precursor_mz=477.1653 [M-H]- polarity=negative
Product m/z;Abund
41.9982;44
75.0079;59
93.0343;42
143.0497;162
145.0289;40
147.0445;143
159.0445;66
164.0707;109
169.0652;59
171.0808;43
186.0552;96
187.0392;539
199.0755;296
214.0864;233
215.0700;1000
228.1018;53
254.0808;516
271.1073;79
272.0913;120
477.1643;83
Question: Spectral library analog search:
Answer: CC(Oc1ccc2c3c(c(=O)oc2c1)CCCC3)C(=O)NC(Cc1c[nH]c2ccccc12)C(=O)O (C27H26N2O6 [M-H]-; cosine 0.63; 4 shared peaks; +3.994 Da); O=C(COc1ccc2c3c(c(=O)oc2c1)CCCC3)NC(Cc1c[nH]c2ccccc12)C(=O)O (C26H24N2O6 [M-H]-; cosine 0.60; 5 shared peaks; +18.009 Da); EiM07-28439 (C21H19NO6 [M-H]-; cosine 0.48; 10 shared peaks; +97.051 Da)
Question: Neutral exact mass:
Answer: 478.1740
Question: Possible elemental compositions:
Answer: C23H26N8S2 (+0.8 ppm), C20H30ClF2N4O3P (+2.9 ppm), C26H26N2O7 (-3.0 ppm), C17H28F2N8O2S2 (-4.0 ppm), C18H35FO9S2 (+4.0 ppm); 153 CHNOPSFCl formulas within 5 ppm
Question: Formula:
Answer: C26H26N2O7
Question: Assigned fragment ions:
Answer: 254.0808 C15H12NO3-; 215.0700 C13H11O3-; 214.0864 C13H12NO2-; 199.0755 C13H11O2-; 187.0392 C11H7O3-
Question: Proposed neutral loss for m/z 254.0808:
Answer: C11H13NO4
Question: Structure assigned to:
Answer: EiM07-17378
Question: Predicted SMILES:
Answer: O=C(COc1ccc2c3c(c(=O)oc2c1)CCCC3)NCC(=O)NC(Cc1ccccc1)C(=O)O
Question: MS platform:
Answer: Orbitrap ID-X, MSn scans merged into one pseudo-MS2
Question: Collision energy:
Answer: stepped or merged NCE 20/30/40/60
